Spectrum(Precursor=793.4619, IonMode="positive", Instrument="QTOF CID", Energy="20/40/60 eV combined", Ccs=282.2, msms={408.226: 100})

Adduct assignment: [2M+Na]+
How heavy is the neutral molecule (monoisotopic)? 385.2365
From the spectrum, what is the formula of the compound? C22H31N3O3
State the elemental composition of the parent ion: C44H62N6NaO6+
